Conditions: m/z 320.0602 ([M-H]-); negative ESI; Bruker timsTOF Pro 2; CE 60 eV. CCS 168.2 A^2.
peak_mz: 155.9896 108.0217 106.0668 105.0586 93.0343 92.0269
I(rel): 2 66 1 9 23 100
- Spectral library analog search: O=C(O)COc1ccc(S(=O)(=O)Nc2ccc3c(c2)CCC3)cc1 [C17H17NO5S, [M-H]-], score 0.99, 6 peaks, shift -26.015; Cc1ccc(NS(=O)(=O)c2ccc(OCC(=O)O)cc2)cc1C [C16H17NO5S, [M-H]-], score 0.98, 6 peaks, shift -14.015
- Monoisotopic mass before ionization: 321.0671
- Identify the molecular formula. C15H15NO5S
- Assign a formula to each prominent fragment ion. 105.0586 C7H7N-, 93.0343 C6H5O-, 92.0269 C6H4O-
- Structure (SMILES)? Cc1cccc(NS(=O)(=O)c2ccc(OCC(=O)O)cc2)c1
